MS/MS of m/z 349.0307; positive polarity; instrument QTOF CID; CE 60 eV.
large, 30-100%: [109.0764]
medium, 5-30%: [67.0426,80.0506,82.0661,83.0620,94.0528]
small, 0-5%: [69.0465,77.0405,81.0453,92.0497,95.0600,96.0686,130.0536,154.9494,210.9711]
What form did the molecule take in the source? [M+H]+
Neutral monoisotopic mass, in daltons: 348.0222
Exercise: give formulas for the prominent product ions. 154.9494 C6H4Br+, 109.0764 C6H9N2+, 95.0600 C5H7N2+, 94.0528 C5H6N2+, 83.0620 C4H7N2+, 81.0453 C4H5N2+, 80.0506 C5H6N+
The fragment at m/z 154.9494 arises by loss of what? C8H10N4O2
What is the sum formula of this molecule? C14H13BrN4O2
Groups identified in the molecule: benzene ring, pyrazole, aryl bromide
Compound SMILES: Cn1nccc1CCn1c(-c2cccc(Br)c2)noc1=O
